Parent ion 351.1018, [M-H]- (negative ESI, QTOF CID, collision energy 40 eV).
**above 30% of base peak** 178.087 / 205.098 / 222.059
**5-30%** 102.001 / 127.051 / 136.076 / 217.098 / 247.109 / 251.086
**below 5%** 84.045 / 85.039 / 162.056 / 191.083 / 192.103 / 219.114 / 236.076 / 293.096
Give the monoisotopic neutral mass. 352.1093. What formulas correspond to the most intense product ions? 251.086 C12H15N2O2S-; 247.109 C13H15N2O3-; 222.059 C11H12NO2S-; 217.098 C12H13N2O2-; 205.098 C11H13N2O2-; 178.087 C10H12NO2-; 136.076 C8H10NO-; 127.051 C5H7N2O2-. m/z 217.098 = C12H13N2O2-. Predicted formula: C16H20N2O5S. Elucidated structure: CC(=O)N1CSCC1C(=O)NCCc1ccc(OCC(=O)O)cc1.
